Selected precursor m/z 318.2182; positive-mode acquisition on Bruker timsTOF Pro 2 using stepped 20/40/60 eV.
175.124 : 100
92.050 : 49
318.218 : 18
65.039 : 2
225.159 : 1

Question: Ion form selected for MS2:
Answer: [M+H]+
Question: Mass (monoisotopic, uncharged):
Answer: 317.2103
Question: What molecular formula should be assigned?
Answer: C18H27N3O2
Question: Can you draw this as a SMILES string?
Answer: CC1CN(C(=O)C2CCCCN2Cc2cccnc2)CC(C)O1
